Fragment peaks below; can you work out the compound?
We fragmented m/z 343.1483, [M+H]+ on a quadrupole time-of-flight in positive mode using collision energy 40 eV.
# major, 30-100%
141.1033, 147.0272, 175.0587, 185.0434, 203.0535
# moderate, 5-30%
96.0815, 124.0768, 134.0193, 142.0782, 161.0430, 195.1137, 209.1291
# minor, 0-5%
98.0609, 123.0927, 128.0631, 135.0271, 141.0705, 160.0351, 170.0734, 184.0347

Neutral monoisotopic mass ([M+H]+): 343.1483 - 1.0073 = 342.1410 Da
Neutral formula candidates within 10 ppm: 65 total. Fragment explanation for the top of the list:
C16H23FN2O3S -0.9 ppm, 88%
C13H21F3N2O5 +2.2 ppm, 91%
C19H22N2O2S +2.4 ppm, 98%
C11H18N8O5 +2.9 ppm, 89%
Record: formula C19H22N2O2S; mass accuracy +2.4 ppm; RDBE 10; chosen by fragment support.
Top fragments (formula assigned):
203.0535 C12H11OS+, loss of C7H12N2O
185.0434 C12H9S+, loss of C7H14N2O2
175.0587 C11H11S+, loss of C8H12N2O2
147.0272 C9H7S+, loss of C10H16N2O2
141.1033 C7H13N2O+, loss of C12H10OS
Identified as O=C1NCC2C1CCCN2C(=O)CCCc1csc2ccccc12 (molecular formula C19H22N2O2S).
